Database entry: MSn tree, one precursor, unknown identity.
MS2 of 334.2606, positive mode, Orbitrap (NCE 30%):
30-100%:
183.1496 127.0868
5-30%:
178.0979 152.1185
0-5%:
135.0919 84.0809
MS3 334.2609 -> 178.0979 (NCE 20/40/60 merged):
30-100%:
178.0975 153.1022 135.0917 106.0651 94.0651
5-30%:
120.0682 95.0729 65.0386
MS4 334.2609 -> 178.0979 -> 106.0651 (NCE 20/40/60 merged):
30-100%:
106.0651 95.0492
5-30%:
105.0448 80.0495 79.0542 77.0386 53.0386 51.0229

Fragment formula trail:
C18H32N5O+ -(C9H20N2)-> C9H12N3O+ -(C2H4N2O)-> C7H8N+
ADDUCT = [M+H]+
FORMULA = C18H31N5O
SMILES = CN(C)c1cccc(CNC(=O)NC2CCN(C(C)(C)C)CC2)n1
